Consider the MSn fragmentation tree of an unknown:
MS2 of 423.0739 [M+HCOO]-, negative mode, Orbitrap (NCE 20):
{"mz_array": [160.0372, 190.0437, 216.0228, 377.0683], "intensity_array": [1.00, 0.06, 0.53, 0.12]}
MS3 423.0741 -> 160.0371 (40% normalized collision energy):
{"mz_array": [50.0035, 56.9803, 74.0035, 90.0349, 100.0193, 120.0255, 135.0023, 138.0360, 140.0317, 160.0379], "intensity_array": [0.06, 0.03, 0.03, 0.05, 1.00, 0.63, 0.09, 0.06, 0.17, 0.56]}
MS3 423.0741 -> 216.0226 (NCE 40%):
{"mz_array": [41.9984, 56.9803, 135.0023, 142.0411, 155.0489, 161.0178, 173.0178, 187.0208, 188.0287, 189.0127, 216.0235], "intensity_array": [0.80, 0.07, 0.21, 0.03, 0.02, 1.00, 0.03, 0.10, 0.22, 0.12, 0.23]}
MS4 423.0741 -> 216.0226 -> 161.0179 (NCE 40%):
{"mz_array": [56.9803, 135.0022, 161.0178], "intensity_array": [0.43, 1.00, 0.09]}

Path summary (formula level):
C18H14F3N4O3S- -(C11H9N3O3S)-> C7H5F3N-
formula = C17H13F3N4OS
smiles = O=C(NCc1nccnc1-c1ccsc1)Nc1ccc(C(F)(F)F)cc1
